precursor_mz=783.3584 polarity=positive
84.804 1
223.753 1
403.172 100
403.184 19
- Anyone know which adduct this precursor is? [2M+Na]+
- State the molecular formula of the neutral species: C21H24N4O3
- Which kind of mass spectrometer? Bruker timsTOF Pro 2
- Energy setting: 60 eV
- CCS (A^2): 291.2
